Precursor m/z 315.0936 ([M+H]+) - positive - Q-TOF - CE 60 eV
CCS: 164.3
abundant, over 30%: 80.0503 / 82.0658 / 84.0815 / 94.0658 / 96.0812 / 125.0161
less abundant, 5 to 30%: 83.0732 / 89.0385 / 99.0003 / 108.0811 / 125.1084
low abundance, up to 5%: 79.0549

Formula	C14H19ClN2O2S
Smiles	Cc1cccc(Cl)c1S(=O)(=O)N1CCCC2CNCC21
